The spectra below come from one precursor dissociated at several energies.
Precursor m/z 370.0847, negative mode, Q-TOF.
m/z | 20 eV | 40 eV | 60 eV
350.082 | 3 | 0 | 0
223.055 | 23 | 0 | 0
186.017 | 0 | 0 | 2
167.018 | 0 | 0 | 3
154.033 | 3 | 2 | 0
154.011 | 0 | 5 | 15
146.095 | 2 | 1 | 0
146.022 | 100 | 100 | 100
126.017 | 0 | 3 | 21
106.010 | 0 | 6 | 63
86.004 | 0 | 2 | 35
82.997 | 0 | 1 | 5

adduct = [M-H]-
fragments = 223.055 C10H11N2O2S-; 154.011 C7H2F2NO-; 146.022 C6H3F3N-; 126.017 C6H2F2N-
formula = C16H16F3N3O2S
smiles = CN(CC(=O)NCc1cccs1)CC(=O)Nc1ccc(F)c(F)c1F
name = 2-[methyl({[(2,3,4-trifluorophenyl)carbamoyl]methyl})amino]-N-[(thiophen-2-yl)methyl]acetamide
